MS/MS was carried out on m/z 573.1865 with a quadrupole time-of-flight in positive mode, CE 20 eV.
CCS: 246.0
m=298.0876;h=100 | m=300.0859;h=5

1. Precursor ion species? [2M+Na]+
2. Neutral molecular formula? C15H17NO2S
3. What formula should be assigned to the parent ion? C30H34N2NaO4S2+
4. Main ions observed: 298.0876 C15H17NNaO2S+
5. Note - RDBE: 8
